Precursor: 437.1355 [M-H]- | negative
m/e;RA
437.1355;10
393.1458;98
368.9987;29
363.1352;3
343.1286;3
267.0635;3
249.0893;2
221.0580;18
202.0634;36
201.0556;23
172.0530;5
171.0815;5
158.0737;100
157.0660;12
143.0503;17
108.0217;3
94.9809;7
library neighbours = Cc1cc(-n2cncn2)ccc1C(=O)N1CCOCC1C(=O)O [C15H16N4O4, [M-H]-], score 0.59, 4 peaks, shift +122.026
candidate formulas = C29H20F2O2 (-0.8 ppm), C18H25F3N2O5S (-1.9 ppm), C19H26F3O6P (+2.0 ppm), C26H21F3O3 (-3.4 ppm), C21H27O8P (-3.6 ppm); 127 CHNOPSFCl formulas within 5 ppm
formula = C26H21F3O3
fragments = 393.1458 C25H20F3O-, 202.0634 C12H10O3-, 158.0737 C11H10O-
class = Biphenyls and derivatives
smiles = CC#CC(CC(=O)O)c1ccc(OCc2cccc(-c3ccc(C(F)(F)F)cc3)c2)cc1
instrument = Orbitrap ID-X
collision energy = 20% (normalized)
